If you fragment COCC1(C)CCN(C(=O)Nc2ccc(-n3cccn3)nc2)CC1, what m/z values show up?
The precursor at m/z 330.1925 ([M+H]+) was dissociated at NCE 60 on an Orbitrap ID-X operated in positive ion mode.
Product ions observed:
55.0540:27 70.0648:21 104.0491:51 112.1118:61 116.0492:43 117.0570:577 119.0238:24 131.0601:107 132.0441:20 134.0598:49 137.0343:219 151.0500:110 158.0472:122 159.0550:80 160.0502:129 187.0613:999
